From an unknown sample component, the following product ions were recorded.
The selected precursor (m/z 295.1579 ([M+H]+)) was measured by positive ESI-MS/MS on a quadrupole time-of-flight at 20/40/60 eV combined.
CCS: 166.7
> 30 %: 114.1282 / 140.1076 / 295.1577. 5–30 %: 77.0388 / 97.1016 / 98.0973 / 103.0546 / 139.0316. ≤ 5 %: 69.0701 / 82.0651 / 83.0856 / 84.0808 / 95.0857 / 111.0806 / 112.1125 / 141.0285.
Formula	C16H23ClN2O
Smiles	CC1CCN(C(=O)NCCc2cccc(Cl)c2)CC1C
